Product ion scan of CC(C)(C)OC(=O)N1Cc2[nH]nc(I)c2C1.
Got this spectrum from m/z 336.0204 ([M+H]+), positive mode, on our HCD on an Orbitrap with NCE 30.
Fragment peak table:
81.0335 7 C5H5O+
135.0917 5
147.0805 2
206.9416 15 C4H4IN2+
224.9520 5
235.9679 45 C5H7IN3+
279.9579 100 C6H7IN3O2+
